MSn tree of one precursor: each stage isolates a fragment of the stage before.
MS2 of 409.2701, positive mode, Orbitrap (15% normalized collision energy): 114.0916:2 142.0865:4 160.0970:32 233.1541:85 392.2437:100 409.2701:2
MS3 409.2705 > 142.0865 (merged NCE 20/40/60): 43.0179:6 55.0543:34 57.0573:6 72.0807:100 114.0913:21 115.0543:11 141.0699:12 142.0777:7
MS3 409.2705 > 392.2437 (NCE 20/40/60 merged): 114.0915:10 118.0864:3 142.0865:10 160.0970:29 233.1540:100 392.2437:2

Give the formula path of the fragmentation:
C22H37N2O5+ -(C15H25NO3)-> C7H12NO2+
C22H37N2O5+ -(H3N)-> C22H34NO5+
adduct	[M+NH4]+
formula	C22H33NO5
class	Organoheterocyclic compounds / Naphthofurans
np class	Terpenoids / Sesquiterpenoids
name	Purpuride
smiles	CC(=O)NC(C(=O)OC1CCC(C)(C)C2CCC3=C(COC3=O)C12C)C(C)C
reported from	Penicillium purpurogenum
